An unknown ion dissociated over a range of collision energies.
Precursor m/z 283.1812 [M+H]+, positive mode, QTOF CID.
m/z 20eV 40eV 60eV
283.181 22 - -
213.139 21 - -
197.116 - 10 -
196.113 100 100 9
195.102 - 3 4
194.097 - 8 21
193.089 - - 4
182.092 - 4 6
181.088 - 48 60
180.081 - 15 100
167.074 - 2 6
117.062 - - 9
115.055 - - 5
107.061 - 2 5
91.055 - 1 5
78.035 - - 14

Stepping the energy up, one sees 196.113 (C14H14N+) lose its lead to 180.081 (C13H10N+).
Which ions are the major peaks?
213.139 C14H17N2+; 196.113 C14H14N+; 194.097 C14H12N+; 181.088 C13H11N+; 180.081 C13H10N+; 78.035 C5H4N+
What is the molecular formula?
C18H22N2O
Identified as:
N-[2-(4-methylphenyl)-1-(pyridin-2-yl)ethyl]butanamide
Report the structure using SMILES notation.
C(=O)(CCC)NC(Cc1ccc(C)cc1)c1ccccn1
